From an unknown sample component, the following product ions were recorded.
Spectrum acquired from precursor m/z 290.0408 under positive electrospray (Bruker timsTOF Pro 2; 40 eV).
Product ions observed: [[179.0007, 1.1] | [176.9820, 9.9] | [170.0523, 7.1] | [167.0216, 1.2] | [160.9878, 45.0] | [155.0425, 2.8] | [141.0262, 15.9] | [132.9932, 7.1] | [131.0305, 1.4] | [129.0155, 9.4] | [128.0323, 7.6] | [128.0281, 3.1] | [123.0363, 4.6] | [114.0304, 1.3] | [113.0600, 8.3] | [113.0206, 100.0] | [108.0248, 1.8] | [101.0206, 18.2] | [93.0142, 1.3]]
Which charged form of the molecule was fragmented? [M+H]+. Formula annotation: C10H9F2N3O3S. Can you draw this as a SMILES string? CCc1nc(NS(=O)(=O)c2cc(F)ccc2F)no1.
